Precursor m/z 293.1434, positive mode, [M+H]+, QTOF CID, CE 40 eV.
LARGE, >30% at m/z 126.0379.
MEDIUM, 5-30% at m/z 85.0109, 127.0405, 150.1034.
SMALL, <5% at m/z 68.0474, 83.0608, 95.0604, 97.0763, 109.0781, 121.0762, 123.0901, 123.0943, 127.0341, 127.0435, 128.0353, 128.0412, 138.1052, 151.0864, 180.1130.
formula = C14H20N4OS
smiles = Cc1nc(C)c(CNC2CCOC2c2nccn2C)s1
